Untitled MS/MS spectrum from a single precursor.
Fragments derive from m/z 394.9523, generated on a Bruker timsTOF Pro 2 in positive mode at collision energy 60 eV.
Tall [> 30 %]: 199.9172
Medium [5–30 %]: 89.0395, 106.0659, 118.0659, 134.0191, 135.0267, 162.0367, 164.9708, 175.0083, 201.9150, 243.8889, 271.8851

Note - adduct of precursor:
[M+H]+
Which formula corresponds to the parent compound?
C15H11BrN2O2S2
Functional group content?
amide; alcohol; benzene ring; thiophene; thiazole; aryl bromide
Give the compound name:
2-(4-bromothiophen-2-yl)-N-[3-(hydroxymethyl)phenyl]-1,3-thiazole-4-carboxamide
Assigned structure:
O=C(Nc1cccc(CO)c1)c1csc(-c2cc(Br)cs2)n1
